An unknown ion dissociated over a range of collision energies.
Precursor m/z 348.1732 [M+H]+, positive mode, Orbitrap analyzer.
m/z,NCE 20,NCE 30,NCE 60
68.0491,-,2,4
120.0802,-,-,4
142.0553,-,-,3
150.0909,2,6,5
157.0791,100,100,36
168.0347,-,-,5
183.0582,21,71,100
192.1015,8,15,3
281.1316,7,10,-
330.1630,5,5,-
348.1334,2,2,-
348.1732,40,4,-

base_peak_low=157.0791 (C7H13N2S+); base_peak_high=183.0582 (C8H11N2OS+)
Question: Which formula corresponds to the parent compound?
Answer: C18H25N3O2S
Question: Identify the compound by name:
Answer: N-(4-tert-butyl-1,3-thiazol-2-yl)-2-[4-(1H-pyrrol-1-yl)tetrahydro-2H-pyran-4-yl]acetamide
Question: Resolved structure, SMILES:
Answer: CC(C)(C)c1csc(NC(=O)CC2(n3cccc3)CCOCC2)n1
